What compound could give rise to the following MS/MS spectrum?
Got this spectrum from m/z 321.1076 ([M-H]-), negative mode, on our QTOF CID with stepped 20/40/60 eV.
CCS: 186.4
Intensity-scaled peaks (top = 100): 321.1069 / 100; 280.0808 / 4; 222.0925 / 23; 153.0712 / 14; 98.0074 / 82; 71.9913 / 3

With [M-H]- as the ion type, we get M = 321.1076 + 1.0073 = 322.1149.
Elemental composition C19H18N2OS (+2.8 ppm, RDBE 12), picked from 59 formulas within 10 ppm.
Can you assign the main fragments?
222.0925 C15H12NO-, loss of C4H5NS
153.0712 C12H9-, loss of C7H8N2OS
98.0074 C4H4NS-, loss of C15H13NO
Final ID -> Cc1nscc1C(=O)NC(C)c1ccc(-c2ccccc2)cc1 | C19H18N2OS
